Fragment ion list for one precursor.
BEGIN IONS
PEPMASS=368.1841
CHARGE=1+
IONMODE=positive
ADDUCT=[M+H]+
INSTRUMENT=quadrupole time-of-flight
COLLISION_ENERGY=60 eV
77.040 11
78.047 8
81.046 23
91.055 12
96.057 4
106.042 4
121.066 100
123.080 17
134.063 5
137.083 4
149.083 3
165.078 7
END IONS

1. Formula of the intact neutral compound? C18H21N7O2
2. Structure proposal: COc1ccc(Cn2nnc(C(=O)NCc3cnc(C)nc3N)c2C)cc1
